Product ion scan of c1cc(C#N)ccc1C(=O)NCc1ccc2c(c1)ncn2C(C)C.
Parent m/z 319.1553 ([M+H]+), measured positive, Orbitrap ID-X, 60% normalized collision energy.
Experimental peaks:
mz,intensity,formula
119.0596,5,C7H7N2+
130.0280,4,C8H4NO+
131.0597,100,C8H7N2+
132.0676,13,C8H8N2+
277.1080,19,C16H13N4O+
